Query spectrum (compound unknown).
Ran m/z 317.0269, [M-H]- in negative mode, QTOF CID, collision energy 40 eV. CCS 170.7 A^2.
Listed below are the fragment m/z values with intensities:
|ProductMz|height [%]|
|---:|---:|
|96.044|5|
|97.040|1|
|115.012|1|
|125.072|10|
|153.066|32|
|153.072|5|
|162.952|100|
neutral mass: 318.0338
fragments: 162.952 C6H2Cl2F-, 153.066 C7H9N2O2-, 125.072 C6H9N2O-
formula: C13H13Cl2FN2O2
smiles: O=C1CCCC(CNC(=O)c2cc(Cl)c(F)cc2Cl)N1
